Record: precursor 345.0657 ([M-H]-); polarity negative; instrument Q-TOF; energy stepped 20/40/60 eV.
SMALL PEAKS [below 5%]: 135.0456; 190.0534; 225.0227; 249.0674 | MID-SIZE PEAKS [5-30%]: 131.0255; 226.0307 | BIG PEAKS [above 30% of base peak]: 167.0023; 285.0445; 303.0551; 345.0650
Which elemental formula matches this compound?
C17H15ClN2O4
Candidate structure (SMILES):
COC(=O)c1cccc(C(=O)Nc2ccc(Cl)cc2NC(C)=O)c1
